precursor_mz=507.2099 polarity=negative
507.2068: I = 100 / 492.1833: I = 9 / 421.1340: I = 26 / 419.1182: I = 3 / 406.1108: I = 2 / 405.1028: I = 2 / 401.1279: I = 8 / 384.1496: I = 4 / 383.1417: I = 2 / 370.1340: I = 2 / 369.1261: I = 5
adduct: [M-H]-
candidate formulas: C34H33ClO2 (+0.5 ppm), C24H31ClF2N6O2 (+1.3 ppm), C23H34FN6O2PS (-2.7 ppm), C13H30F6N8O6 (-4.1 ppm), C26H38Cl2N4S (-4.4 ppm); 164 CHNOPSFCl formulas within 5 ppm
formula: C24H31ClF2N6O2
fragments: 492.1833 C23H27ClF2N6O2-
class: Benzimidazoles
groups: alcohol; aniline nitrogen; benzene ring; piperidine; imidazole; pyrimidine; aryl chloride
smiles: CC1CN(c2ncc(Cl)c(Nc3ccc4c(c3)n(CCC(C)(C)O)c(=O)n4C)n2)CC(C)C1(F)F
instrument: Orbitrap ID-X
collision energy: merged NCE 20/60
